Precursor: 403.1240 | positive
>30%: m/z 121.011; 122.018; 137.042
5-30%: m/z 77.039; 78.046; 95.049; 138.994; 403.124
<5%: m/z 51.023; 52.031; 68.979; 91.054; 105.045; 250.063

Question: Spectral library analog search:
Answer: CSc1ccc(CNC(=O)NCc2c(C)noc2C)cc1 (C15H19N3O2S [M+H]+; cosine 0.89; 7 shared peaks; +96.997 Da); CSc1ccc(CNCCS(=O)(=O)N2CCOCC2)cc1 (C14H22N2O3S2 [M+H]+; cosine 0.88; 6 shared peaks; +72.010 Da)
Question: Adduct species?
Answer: [M+H]+
Question: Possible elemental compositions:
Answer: C13H24ClF5N2O2S (0.0 ppm), C21H23ClN2O2S (-0.4 ppm), C16H24Cl2N6S (+1.7 ppm); 95 CHNOPSFCl formulas within 5 ppm
Question: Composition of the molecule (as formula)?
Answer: C21H23ClN2O2S
Question: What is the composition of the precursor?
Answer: C21H24ClN2O2S+
Question: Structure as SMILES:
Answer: CSc1ccc(CNC(=O)C2CCCN(C(=O)c3ccccc3Cl)C2)cc1
Question: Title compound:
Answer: 1-(2-CHLOROBENZOYL)-N-{[4-(METHYLSULFANYL)PHENYL]METHYL}PIPERIDINE-3-CARBOXAMIDE
Question: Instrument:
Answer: Orbitrap ID-X, MSn scans merged into one pseudo-MS2
Question: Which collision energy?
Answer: stepped or merged NCE 15/20/40/60
